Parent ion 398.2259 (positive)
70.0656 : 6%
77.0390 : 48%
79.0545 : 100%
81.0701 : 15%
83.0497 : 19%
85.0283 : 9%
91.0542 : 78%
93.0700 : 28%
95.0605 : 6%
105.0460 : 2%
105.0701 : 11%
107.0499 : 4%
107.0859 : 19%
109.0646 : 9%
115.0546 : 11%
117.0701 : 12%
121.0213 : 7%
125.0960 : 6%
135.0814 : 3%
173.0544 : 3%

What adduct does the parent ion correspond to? [M+H]+. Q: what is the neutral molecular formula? C20H29F2N3O3. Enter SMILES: FC(F)c1nc(C2(NC(=O)CC3CC(OC(C)(C)C)C34CCC4)CCC2)no1. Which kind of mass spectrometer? Bruker timsTOF Pro 2. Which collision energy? 60 eV. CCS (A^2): 200.5.
